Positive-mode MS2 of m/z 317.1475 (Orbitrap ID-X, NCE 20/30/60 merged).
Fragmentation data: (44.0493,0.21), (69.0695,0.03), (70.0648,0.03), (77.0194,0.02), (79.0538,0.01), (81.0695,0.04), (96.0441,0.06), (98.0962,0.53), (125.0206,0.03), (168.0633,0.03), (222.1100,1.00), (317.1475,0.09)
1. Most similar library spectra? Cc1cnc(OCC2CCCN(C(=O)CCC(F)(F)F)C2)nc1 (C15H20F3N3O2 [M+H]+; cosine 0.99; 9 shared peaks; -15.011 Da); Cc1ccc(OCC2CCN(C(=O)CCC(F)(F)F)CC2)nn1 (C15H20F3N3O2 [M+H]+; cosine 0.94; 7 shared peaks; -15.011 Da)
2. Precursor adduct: [M+H]+
3. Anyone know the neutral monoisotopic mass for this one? 316.1399
4. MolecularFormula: C15H19F3N2O2
5. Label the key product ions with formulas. 222.1100 C10H15F3NO+, 98.0962 C6H12N+, 96.0441 C5H6NO+, 81.0695 C6H9+, 44.0493 C2H6N+
6. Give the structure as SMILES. C(Oc1ccncc1)C1CCCN(C(=O)CCC(F)(F)F)C1
